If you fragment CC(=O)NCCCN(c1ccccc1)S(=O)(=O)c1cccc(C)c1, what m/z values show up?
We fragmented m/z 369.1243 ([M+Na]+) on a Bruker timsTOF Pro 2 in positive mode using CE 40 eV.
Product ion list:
95.0338:4[C3H6NNaO+] 108.0430:8[C4H7NNaO+] 109.0504:100[C4H8NNaO+] 214.1097:7
Ion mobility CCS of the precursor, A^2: 182.6
